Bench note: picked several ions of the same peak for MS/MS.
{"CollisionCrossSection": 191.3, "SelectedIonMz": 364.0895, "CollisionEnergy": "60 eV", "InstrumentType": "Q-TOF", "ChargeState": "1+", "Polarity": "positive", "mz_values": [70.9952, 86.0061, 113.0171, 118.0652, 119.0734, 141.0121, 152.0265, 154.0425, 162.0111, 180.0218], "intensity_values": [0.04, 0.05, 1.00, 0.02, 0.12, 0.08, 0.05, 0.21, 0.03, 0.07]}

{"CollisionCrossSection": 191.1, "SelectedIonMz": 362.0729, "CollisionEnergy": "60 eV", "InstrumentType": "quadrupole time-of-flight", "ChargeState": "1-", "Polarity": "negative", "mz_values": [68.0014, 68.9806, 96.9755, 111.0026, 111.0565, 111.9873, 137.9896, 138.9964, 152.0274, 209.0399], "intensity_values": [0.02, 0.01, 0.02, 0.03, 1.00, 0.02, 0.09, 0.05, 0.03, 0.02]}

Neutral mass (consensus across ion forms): 363.0822 from 364.0895 as [M+H]+; 363.0802 from 362.0729 as [M-H]-
- Provide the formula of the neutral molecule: C17H18ClN3O2S
- Dominant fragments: from the [M+H]+ precursor, 180.0218 C9H7ClNO+; 154.0425 C8H9ClN+; 141.0121 C5H5N2OS+; 119.0734 C8H9N+; 113.0171 C4H5N2S+
- Suggested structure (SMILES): CC(C)C(=O)Nc1nc(CC(=O)N2CCc3ccc(Cl)cc32)cs1
